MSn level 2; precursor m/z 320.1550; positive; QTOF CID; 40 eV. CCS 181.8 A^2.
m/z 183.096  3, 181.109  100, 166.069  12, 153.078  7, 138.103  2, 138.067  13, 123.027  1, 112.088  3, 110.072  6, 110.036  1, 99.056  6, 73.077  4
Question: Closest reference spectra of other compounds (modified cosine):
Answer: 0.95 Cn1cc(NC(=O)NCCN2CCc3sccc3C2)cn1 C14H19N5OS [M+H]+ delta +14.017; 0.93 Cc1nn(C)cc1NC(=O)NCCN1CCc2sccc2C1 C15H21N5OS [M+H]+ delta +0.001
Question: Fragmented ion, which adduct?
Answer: [M+H]+
Question: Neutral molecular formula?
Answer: C15H21N5OS
Question: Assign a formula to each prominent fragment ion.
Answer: 181.109 C8H13N4O+, 166.069 C9H12NS+, 153.078 C6H9N4O+, 138.067 C6H8N3O+, 112.088 C5H10N3+, 110.072 C5H8N3+, 99.056 C4H7N2O+, 73.077 C3H9N2+
Question: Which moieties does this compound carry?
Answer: tertiary amine; urea; thiophene; pyrazole
Question: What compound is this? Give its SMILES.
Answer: CCn1cc(NC(=O)NCCN2CCc3sccc3C2)cn1
